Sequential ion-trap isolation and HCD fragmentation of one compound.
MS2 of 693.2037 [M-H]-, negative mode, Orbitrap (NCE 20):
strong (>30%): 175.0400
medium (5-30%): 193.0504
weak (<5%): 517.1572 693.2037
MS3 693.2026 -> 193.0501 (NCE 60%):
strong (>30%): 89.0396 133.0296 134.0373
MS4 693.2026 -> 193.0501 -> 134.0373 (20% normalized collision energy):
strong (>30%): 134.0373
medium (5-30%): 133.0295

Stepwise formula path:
C32H37O17- -(C22H28O13)-> C10H9O4- -(C2H3O2)-> C8H6O2-
Question: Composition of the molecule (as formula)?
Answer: C32H38O17
Question: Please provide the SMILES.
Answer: COc1cc(C=CC(=O)OCC2OC(CO)(OC3OC(CO)C(O)C(O)C3O)C(OC(=O)C=Cc3ccc(O)c(OC)c3)C2O)ccc1O
Question: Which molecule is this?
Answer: helonioside A
